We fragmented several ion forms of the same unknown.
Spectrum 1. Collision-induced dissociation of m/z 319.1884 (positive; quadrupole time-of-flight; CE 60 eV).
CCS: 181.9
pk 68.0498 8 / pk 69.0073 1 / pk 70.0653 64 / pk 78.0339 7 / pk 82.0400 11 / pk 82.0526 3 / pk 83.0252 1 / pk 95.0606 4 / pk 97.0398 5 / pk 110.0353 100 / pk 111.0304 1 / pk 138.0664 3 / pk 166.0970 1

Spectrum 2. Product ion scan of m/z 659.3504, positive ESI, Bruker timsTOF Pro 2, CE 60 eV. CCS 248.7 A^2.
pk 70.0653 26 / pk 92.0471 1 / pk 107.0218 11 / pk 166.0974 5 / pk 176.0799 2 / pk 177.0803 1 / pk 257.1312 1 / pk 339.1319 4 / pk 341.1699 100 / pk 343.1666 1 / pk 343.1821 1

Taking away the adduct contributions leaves 318.1811 from 319.1884 as [M+H]+; 318.1806 from 659.3504 as [2M+Na]+.
{"formula": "C15H22N6O2", "fragments": "from the [2M+Na]+ precursor, 341.1699 C15H22N6NaO2+, 166.0974 C8H12N3O+, 107.0218 C3H4N2NaO+, 70.0653 C4H8N+", "smiles": "CC(C)Cn1cc(NC(=O)N2CCCC2c2noc(C)n2)cn1"}
